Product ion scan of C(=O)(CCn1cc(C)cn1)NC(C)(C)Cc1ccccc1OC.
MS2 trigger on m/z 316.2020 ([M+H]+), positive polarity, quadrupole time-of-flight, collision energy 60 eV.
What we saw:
[77.0396: 0.04 (C6H5+), 83.0616: 0.33 (C4H7N2+), 91.0554: 1.00 (C7H7+), 93.0709: 0.06 (C7H9+), 105.0705: 0.05 (C8H9+), 121.0655: 0.31 (C8H9O+), 135.0818: 0.03]
